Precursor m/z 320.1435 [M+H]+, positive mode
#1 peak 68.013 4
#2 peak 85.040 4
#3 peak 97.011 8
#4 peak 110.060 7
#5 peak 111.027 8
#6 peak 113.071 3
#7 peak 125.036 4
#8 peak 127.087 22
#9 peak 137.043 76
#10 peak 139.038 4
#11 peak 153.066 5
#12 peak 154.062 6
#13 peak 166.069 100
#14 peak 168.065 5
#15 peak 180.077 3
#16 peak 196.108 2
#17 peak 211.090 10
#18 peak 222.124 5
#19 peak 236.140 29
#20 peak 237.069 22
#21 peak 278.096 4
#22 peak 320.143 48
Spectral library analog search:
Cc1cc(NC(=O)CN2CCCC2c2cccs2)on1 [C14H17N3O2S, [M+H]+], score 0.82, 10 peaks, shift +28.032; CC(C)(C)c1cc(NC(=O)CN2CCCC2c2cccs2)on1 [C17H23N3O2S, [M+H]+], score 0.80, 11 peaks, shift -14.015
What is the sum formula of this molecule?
C16H21N3O2S
Structure, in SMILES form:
CC(C)c1cc(NC(=O)CN2CCCC2c2cccs2)on1
MS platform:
Bruker timsTOF Pro 2
Collision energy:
20 eV
CCS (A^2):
179.7
